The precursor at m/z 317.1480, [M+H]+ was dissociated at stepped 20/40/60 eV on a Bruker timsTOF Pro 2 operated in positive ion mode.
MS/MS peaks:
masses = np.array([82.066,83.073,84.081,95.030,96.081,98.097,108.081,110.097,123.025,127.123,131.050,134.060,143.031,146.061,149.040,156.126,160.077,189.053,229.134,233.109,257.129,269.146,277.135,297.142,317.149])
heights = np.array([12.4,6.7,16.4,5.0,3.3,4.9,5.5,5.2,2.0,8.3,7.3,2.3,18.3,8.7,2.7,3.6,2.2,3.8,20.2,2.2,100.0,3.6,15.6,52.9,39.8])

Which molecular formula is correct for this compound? C15H19F3N2O2
Key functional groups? amide; primary amine; benzene ring; pyrrolidine; trifluoromethyl
Connectivity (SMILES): c1cccc(OC(C)C(=O)N2CCC(CN)C2)c1C(F)(F)F
